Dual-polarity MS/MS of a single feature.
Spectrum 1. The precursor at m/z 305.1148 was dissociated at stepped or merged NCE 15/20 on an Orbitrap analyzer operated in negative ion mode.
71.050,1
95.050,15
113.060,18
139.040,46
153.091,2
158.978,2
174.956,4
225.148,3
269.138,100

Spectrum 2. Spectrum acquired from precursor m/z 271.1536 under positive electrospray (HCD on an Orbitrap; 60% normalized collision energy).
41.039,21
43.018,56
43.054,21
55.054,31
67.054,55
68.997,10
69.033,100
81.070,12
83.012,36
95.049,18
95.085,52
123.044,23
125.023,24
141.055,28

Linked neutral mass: 270.1454 from 305.1148 as [M+Cl]-, 270.1463 from 271.1536 as [M+H]+
Q: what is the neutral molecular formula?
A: C14H22O5
Q: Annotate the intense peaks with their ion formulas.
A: from the [M+Cl]- precursor, 269.138 C14H21O5-; 139.040 C7H7O3-; 113.060 C6H9O2-; 95.050 C6H7O-
Q: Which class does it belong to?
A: Pyrans / Pyranones and derivatives
Q: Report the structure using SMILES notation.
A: Cc1c(O)cc(CC(O)C(C)C(O)C(C)C)oc1=O
